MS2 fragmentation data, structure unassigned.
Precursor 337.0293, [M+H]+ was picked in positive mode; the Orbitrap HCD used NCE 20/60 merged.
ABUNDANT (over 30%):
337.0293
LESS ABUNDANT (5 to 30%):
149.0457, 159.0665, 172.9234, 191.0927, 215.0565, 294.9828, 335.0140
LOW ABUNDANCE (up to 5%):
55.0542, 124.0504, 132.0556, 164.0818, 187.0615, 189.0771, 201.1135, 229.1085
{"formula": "C13H13BrN4O2", "smiles": "C1CCCN1c1ncc(NC(=O)c2ccc(Br)o2)cn1"}
